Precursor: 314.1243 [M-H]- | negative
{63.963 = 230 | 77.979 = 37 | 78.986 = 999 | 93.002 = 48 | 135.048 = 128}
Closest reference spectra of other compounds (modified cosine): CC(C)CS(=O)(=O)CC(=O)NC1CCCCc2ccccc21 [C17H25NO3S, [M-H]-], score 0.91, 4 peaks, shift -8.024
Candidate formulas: C10H26ClN5S2 (-0.8 ppm), C15H22FNO3S (+3.6 ppm), C11H22FNO8 (-4.3 ppm), C9H23Cl2N7O (-8.1 ppm); 35 CHNOPSFCl formulas within 10 ppm
Molecular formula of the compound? C15H22FNO3S
Which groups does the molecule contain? amide, sulfone, benzene ring, aryl fluoride
Compound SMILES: CC(C)CS(=O)(=O)CC(=O)NC(C)(C)c1cccc(F)c1
So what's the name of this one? N-[2-(3-fluorophenyl)propan-2-yl]-2-(2-methylpropanesulfonyl)acetamide
Which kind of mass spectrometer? Bruker timsTOF Pro 2
CE: 40 eV
Collision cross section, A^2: 172.9
